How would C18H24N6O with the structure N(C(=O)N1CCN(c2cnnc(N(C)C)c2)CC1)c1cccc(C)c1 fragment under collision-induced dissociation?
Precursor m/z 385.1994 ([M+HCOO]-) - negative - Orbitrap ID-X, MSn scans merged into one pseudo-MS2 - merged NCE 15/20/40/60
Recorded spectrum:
pic 44.998 / 3
pic 106.066 / 3 [C7H8N-]
pic 137.083 / 11 [C6H9N4-]
pic 206.141 / 100 [C10H16N5-]
pic 339.193 / 40 [C18H23N6O-]
